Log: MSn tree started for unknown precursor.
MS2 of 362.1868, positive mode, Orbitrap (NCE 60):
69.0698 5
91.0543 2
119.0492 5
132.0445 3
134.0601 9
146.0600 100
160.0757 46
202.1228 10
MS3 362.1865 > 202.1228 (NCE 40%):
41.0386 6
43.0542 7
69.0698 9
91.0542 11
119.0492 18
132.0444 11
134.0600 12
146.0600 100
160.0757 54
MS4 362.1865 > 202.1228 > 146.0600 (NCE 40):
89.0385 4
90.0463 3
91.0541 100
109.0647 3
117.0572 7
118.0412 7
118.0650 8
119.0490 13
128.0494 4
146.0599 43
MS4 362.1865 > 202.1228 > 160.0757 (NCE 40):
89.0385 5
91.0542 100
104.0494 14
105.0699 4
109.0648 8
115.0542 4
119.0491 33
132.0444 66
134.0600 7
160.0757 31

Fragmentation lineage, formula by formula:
C22H24N3O2+ -(C9H8N2O)-> C13H16NO+ -(C4H8)-> C9H8NO+
C22H24N3O2+ -(C9H8N2O)-> C13H16NO+ -(C3H6)-> C10H10NO+
1. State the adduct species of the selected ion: [M+H]+
2. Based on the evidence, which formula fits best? C22H23N3O2
3. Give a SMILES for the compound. CC(C)CC(C(=O)Nc1ccc2[nH]ccc2c1)N1Cc2ccccc2C1=O
